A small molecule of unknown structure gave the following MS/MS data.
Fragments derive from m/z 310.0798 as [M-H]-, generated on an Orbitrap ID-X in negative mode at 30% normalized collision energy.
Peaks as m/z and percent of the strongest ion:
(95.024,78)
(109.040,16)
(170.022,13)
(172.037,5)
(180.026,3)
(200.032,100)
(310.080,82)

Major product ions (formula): 172.037 C8H5F3N-, 109.040 C5H5N2O-, 95.024 C4H3N2O-. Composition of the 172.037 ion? C8H5F3N-. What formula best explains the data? C14H12F3N3O2. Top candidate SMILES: COc1ncc(C(=O)NCc2ccc(C(F)(F)F)cc2)cn1. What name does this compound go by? 2-METHOXY-N-{[4-(TRIFLUOROMETHYL)PHENYL]METHYL}PYRIMIDINE-5-CARBOXAMIDE.
